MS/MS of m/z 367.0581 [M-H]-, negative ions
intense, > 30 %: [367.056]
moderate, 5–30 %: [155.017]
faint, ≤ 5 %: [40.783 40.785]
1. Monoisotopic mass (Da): 368.0653
2. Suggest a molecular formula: C19H16N2O2S2
3. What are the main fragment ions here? 155.017 C7H7O2S-
4. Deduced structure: Cc1ccc(S(=O)(=O)Nc2cc(-c3ccc(C#N)s3)ccc2C)cc1
5. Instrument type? Orbitrap ID-X
6. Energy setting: NCE 20
